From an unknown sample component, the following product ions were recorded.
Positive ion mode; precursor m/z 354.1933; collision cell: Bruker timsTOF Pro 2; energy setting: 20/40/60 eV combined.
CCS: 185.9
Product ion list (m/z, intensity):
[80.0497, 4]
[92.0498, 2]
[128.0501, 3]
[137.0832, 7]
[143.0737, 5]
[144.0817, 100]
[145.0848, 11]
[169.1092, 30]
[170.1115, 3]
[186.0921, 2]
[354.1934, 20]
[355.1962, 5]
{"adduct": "[M+H]+", "neutral_mass": "353.1852", "precursor_ion": "C19H24N5O2+", "formula": "C19H23N5O2", "groups": "amide, methoxy, benzene ring, indole, pyrrolidine", "smiles": "COC1CN(C(=O)CCc2cn(C)c3ccccc23)CC1c1c[nH]nn1"}
